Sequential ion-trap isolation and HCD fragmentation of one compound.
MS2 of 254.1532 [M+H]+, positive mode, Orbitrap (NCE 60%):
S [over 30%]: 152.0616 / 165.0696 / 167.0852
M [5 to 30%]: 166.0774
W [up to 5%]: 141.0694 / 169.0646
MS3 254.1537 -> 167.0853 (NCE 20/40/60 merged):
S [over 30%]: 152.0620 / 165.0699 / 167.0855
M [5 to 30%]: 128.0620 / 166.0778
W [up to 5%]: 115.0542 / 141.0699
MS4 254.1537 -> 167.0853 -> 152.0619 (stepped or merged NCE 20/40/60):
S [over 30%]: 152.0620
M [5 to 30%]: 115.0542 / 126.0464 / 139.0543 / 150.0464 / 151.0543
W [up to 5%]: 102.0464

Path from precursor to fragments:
C17H20NO+ -(C4H9NO)-> C13H11+ -(CH3)-> C12H8+
{"formula": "C17H19NO", "smiles": "CC1C(O)CN1C(c1ccccc1)c1ccccc1"}
